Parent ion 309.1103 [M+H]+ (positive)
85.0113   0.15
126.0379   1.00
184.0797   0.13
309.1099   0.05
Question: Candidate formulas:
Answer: C8H18F2N2O8 (-0.3 ppm), C12H21FN2O2S2 (+0.6 ppm), C14H16F4O3 (-1.7 ppm), C6H19Cl2FN8O (-4.1 ppm), C15H20N2OS2 (+4.3 ppm); 57 CHNOPSFCl formulas within 10 ppm
Question: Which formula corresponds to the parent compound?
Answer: C15H20N2OS2
Question: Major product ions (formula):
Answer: 184.0797 C9H14NOS+; 126.0379 C6H8NS+; 85.0113 C4H5S+
Question: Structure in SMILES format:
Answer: Cc1nc(C)c(CN2CC(CO)C(c3ccsc3)C2)s1
Question: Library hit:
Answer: [(3S,4R)-1-[(2,4-dimethyl-1,3-thiazol-5-yl)methyl]-4-(thiophen-3-yl)pyrrolidin-3-yl]methanol
Question: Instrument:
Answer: Bruker timsTOF Pro 2
Question: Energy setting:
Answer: stepped 20/40/60 eV
Question: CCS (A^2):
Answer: 173.7
